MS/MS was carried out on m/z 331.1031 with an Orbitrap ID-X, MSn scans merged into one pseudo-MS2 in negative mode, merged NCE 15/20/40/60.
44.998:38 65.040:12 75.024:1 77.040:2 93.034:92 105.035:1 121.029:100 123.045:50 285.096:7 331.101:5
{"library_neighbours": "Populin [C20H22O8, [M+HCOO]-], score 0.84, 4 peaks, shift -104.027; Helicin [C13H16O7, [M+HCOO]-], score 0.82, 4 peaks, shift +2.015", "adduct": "[M+HCOO]-", "formula": "C13H18O7", "fragments": "285.096 C13H17O7-, 123.045 C7H7O2-, 121.029 C7H5O2-, 93.034 C6H5O-, 65.040 C5H5-, 44.998 CHO2-", "class": "Carbohydrates and carbohydrate conjugates", "np_class": "Shikimates and Phenylpropanoids; Phenolic acids (C6-C1)", "groups": "alcohol, glycoside, benzene ring", "smiles": "OCc1ccccc1OC1OC(CO)C(O)C(O)C1O", "name": "salicin"}
